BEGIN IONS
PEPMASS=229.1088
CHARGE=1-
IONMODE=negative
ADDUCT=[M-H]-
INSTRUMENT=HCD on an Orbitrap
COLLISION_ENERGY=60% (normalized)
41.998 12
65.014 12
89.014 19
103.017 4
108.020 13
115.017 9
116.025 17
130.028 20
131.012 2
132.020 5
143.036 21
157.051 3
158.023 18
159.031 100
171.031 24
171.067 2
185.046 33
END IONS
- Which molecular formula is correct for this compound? C12H14N4O
- Title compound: Tirasemtiv
- Structure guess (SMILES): C#Cc1cnc2[nH]c(=O)n(C(CC)CC)c2n1
